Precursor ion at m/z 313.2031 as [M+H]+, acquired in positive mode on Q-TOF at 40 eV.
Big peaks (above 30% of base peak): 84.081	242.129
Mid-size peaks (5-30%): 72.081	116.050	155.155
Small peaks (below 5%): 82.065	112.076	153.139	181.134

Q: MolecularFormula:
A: C18H24N4O
Q: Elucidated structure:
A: C(=O)(NCc1cccc(C#N)c1)N1CCCC1CN1CCCC1
Q: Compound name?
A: N-[(3-cyanophenyl)methyl]-2-[(pyrrolidin-1-yl)methyl]pyrrolidine-1-carboxamide
